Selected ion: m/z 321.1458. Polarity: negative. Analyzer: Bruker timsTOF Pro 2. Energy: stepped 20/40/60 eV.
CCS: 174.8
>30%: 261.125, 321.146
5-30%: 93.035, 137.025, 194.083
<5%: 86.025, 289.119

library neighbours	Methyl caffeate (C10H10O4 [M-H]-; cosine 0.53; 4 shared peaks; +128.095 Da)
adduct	[M-H]-
formula	C16H22N2O5
groups	carboxylic acid, amide, methoxy, tertiary amine, benzene ring, morpholine
smiles	COc1ccccc1C(=O)N1CCOC(CN(C)CC(=O)O)C1
